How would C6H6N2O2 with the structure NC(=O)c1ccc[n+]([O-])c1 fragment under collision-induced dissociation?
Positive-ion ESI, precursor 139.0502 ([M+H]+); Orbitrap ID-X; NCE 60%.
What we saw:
52.0307:14 67.0415:11 78.0336:54 79.0415:100 94.0286:6 95.0364:24 96.0442:34 105.0208:7 106.0286:64 112.0392:11
